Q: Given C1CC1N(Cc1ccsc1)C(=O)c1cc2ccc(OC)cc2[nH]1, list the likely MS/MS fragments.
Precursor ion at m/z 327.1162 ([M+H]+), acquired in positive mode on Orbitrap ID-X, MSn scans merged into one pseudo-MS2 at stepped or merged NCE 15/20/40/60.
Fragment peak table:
327.1159 5
244.0790 13
243.0712 4
190.1336 5
188.1068 8
174.0548 81
161.0467 5
154.0678 7
146.0597 34
119.0489 100
110.0595 5
97.0103 59
89.0384 4
82.0646 4
76.0306 12
65.0384 14
53.0385 6
50.0150 7
44.9793 8
